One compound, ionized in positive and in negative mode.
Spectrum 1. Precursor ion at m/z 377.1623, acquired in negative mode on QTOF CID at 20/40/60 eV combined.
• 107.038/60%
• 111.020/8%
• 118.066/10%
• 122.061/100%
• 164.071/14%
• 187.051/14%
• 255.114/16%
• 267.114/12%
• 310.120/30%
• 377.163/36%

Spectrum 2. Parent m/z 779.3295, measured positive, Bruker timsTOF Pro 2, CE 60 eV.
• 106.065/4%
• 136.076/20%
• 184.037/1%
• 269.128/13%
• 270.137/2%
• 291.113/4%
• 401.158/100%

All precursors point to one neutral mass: 378.1696 from 377.1623 as [M-H]-, 378.1701 from 779.3295 as [2M+Na]+.
Formula: C21H22N4O3
Fragments: from the [2M+Na]+ precursor, 401.158 C21H22N4NaO3+; 269.128 C16H17N2O2+; 136.076 C8H10NO+; 106.065 C7H8N+
Smiles: COc1cccc(NC(=O)CN(Cc2nc(C3CC3)no2)c2ccccc2)c1
Name: 2-{[(3-cyclopropyl-1,2,4-oxadiazol-5-yl)methyl](phenyl)amino}-N-(3-methoxyphenyl)acetamide
